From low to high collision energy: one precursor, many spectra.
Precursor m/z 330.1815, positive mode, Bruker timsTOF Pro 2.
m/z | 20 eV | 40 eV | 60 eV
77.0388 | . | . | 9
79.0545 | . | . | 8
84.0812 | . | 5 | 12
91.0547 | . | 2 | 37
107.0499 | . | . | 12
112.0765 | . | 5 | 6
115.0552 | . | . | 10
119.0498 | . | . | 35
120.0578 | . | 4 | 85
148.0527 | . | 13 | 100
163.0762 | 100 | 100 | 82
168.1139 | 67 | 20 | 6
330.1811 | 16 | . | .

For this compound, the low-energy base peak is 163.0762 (C10H11O2+) and the high-energy base peak is 148.0527 (C7H6N3O+).
Adduct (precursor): [M+H]+
Annotate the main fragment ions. 168.1139 C8H14N3O+, 163.0762 C10H11O2+, 148.0527 C7H6N3O+, 120.0578 C6H6N3+, 119.0498 C8H7O+, 91.0547 C7H7+, 84.0812 C5H10N+
Top-ranked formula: C18H23N3O3
Top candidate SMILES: Cc1noc(C2CCN(C(=O)c3ccc(C(C)C)cc3O)CC2)n1
